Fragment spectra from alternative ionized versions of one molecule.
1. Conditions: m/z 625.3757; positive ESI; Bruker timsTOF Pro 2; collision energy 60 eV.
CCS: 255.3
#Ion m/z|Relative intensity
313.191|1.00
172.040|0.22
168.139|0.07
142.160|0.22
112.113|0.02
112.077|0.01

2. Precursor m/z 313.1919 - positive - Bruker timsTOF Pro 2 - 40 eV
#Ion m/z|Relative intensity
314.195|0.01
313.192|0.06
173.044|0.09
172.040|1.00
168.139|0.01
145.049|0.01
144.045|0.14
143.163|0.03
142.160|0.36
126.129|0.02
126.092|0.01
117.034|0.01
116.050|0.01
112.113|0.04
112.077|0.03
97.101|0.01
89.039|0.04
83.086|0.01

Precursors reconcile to 312.1842 from 625.3757 as [2M+H]+, 312.1846 from 313.1919 as [M+H]+.
Which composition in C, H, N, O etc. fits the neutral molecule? C19H24N2O2
Major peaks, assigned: from the [2M+H]+ precursor, 313.191 C19H25N2O2+, 172.040 C10H6NO2+, 168.139 C10H18NO+, 142.160 C9H20N+
Candidate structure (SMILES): CCC1(CC)CCN(C(=O)c2c[nH]c(=O)c3ccccc23)CC1
